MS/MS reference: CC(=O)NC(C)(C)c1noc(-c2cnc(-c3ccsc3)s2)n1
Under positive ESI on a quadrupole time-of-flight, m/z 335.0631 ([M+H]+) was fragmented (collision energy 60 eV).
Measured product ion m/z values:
- TALL (30-100%): 165.9784
- MEDIUM (5-30%): 110.0065 122.0061 126.9675 138.9675 167.9745 192.9892
- SHORT (0-5%): 83.9905 149.0174 193.9731 194.9846
CCS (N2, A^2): 178.0
